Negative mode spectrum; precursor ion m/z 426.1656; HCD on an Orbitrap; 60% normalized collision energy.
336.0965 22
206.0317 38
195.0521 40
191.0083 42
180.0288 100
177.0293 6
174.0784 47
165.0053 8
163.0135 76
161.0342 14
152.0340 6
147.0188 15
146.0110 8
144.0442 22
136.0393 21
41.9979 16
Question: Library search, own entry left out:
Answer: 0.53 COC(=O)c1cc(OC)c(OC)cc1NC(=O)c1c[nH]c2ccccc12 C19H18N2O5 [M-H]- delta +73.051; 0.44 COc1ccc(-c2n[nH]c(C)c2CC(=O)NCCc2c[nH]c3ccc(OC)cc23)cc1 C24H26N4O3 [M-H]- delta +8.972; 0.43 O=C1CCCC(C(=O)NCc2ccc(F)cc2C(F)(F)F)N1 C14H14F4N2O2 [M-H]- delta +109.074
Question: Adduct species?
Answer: [M-H]-
Question: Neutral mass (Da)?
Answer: 427.1743
Question: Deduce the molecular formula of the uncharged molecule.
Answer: C22H25N3O6
Question: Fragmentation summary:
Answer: 195.0521 C9H9NO4-, 144.0442 C9H6NO-, 41.9979 CNO-
Question: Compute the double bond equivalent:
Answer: 12
Question: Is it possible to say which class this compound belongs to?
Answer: Benzoic acids and derivatives
Question: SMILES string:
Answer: COc1ccc2[nH]cc(CCNC(=O)Nc3cc(OC)c(OC)cc3C(=O)OC)c2c1
